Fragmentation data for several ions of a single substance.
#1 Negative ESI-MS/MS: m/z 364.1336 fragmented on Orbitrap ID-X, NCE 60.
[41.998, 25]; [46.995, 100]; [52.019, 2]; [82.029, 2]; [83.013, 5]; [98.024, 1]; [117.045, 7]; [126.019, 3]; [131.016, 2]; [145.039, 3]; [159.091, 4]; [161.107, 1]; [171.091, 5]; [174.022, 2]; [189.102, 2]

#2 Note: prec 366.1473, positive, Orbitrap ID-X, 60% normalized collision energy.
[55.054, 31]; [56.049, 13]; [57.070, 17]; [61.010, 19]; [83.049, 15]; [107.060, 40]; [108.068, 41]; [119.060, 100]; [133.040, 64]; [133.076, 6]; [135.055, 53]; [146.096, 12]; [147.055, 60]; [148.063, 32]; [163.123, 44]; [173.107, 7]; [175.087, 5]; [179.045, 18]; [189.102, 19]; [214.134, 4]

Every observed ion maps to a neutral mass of 365.1409 from 364.1336 as [M-H]-, 365.1400 from 366.1473 as [M+H]+.
FORMULA	C17H23N3O4S
FRAGMENTS	from the [M-H]- precursor, 46.995 CH3S-, 41.998 CNO-
SMILES	CSCCC(NC(=O)N1c2ccccc2NC(=O)C1C(C)C)C(=O)O
